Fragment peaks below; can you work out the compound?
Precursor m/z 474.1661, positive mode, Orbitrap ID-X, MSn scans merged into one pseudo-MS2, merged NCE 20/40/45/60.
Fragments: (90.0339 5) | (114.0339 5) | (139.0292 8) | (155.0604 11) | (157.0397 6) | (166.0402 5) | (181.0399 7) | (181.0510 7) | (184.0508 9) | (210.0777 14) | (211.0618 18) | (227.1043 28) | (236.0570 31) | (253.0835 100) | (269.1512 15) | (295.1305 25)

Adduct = [M+H]+
Formula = C22H19F4N7O
Smiles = CC(C)n1nc(-c2ccc(NC(=O)Nc3cc(C(F)(F)F)ccc3F)cc2)c2c(N)ncnc21
Name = AD80
